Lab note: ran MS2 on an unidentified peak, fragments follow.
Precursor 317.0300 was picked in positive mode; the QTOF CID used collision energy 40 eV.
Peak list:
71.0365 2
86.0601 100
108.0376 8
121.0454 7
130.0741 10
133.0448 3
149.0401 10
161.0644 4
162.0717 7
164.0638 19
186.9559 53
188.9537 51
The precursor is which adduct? [M+H-CH3OH]+
Elemental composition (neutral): C13H18BrFN2O3
Tentative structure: C(CN(CC(N)=O)Cc1cc(Br)ccc1F)(OC)OC
Common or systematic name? 2-{[(5-bromo-2-fluorophenyl)methyl](2,2-dimethoxyethyl)amino}acetamide
